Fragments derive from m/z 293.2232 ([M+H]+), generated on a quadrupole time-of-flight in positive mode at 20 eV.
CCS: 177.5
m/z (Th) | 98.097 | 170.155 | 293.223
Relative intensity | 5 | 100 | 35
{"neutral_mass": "292.2151", "candidate_formulas": "C10H28N8S (+0.5 ppm), C17H28N2O2 (+2.9 ppm), C12H29ClN6 (+5.8 ppm), C10H25FN8O (+8.2 ppm), C12H26F2N6 (-9.5 ppm); 9 CHNOPSFCl formulas within 10 ppm", "formula": "C17H28N2O2", "precursor_ion": "C17H29N2O2+", "smiles": "COc1cccc(NC2CCN(CC(O)C(C)C)CC2)c1"}
